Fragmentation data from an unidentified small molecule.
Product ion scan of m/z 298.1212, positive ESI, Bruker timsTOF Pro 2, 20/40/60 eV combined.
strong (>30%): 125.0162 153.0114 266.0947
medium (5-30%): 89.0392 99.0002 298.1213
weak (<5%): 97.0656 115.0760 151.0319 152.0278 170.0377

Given [M+H]+, one obtains M = 298.1212 - 1.0073 = 297.1139 Da.
Elemental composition C15H20ClNO3 (+2.5 ppm, RDBE 6), picked from 32 formulas within 10 ppm.
The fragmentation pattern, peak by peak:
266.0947 C14H17ClNO2+, loss of methanol (CH4O)
153.0114 C8H6ClO+, loss of C7H15NO2
125.0162 C7H6Cl+, loss of C8H15NO3; chlorobenzyl
89.0392 C7H5+, loss of C8H16ClNO3
Substructure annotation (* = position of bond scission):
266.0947 *CC(NC(=O)c1ccc(Cl)cc1C)C1CCCO1
153.0114 *C(=O)c1ccc(Cl)cc1C
125.0162 *c1ccc(Cl)cc1C
89.0392 *c1ccc(*)c(C)c1
Compound: O=C(NC(COC)C1CCCO1)c1ccc(Cl)cc1C; Formula: C15H20ClNO3
